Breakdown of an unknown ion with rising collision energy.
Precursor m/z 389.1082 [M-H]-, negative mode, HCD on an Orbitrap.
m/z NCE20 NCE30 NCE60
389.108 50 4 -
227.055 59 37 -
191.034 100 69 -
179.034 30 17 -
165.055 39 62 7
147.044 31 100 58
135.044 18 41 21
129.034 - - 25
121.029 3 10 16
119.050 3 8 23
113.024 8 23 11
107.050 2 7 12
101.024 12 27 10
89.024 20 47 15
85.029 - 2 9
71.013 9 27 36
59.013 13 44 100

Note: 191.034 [C10H7O4-] is the top peak at low CE, replaced by 59.013 [C2H3O2-] once the energy is high.
Question: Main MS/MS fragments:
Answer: 227.055 C10H11O6-; 191.034 C10H7O4-; 179.034 C9H7O4-; 165.055 C9H9O3-; 147.044 C9H7O2-; 135.044 C8H7O2-; 129.034 C9H5O-; 121.029 C7H5O2-
Question: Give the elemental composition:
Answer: C16H22O11
Question: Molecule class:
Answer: Lipids and lipid-like molecules / Prenol lipids
Question: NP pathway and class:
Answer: Terpenoids > Monoterpenoids
Question: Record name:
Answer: Monotropein
Question: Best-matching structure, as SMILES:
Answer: O=C(O)C1=COC(OC2OC(CO)C(O)C(O)C2O)C2C1C=CC2(O)CO
